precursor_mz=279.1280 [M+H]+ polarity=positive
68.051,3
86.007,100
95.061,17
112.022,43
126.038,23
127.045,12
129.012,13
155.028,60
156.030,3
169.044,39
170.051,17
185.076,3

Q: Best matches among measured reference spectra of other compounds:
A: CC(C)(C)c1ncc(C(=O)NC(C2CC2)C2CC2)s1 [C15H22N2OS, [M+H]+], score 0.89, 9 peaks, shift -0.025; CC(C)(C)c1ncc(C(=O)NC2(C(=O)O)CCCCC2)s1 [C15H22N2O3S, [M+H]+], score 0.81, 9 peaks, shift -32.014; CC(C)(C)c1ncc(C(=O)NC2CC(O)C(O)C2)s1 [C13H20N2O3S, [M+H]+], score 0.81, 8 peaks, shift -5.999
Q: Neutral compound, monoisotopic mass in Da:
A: 278.1201
Q: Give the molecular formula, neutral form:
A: C13H18N4OS
Q: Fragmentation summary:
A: 170.051 C7H10N2OS+, 169.044 C7H9N2OS+, 155.028 C6H7N2OS+, 129.012 C4H5N2OS+, 127.045 C6H9NS+, 126.038 C6H8NS+, 95.061 C5H7N2+, 86.007 C3H4NS+
Q: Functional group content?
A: amide; pyrazole; thiazole
Q: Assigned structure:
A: CC(C)(C)c1ncc(C(=O)NC(C)c2cn[nH]c2)s1
Q: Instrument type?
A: Bruker timsTOF Pro 2
Q: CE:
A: 60 eV
Q: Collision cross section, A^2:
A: 173.8
